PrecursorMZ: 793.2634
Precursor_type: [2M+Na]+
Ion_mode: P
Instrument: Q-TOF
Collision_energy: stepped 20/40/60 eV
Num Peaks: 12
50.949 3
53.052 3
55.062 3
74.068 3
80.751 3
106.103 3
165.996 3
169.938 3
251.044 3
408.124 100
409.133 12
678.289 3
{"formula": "C19H20FN5OS", "rdbe": "12", "smiles": "CCc1nc2n(n1)CCCC2NC(=O)c1csc(Cc2cccc(F)c2)n1"}
